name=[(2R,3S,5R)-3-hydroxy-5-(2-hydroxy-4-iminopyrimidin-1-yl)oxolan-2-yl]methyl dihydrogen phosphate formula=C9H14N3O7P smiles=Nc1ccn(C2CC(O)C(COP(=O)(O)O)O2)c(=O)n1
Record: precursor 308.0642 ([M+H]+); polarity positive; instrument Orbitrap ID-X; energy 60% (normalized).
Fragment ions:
112.050 <100> [C4H6N3O+] 95.024 <8> [C4H3N2O+] 81.033 <12> [C5H5O+]
69.044 <3> [C3H5N2+]
